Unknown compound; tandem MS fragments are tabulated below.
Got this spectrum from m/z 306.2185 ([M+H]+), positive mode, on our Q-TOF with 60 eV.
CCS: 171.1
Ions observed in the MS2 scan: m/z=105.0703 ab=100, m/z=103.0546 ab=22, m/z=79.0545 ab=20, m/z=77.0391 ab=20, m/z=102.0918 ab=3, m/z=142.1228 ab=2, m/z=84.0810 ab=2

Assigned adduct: [M+H]+. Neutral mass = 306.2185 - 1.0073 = 305.2112 Da.
Only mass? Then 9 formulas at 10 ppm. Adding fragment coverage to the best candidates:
C10H27N9S +0.7 ppm, 13%
C17H27N3O2 +2.9 ppm, 99%
C10H24FN9O +8.0 ppm, 15%
C12H25F2N7 -8.9 ppm, 13%
Looks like C17H27N3O2 is the answer: fragments fit, +2.9 ppm, RDBE 6.
Interpretation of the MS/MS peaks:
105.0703 C8H9+, loss of C9H19N3O2
103.0546 C8H7+, loss of C9H21N3O2
79.0545 C6H7+, loss of C11H21N3O2
77.0391 C6H5+, loss of C11H23N3O2; phenyl
Which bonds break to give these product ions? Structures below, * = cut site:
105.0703 *CCc1ccccc1
103.0546 *CCc1ccccc1
79.0545 *c1ccccc1
77.0391 *c1ccccc1
The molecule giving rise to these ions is CC(CNC(=O)NCCc1ccccc1)N1CCOCC1C (C17H27N3O2).
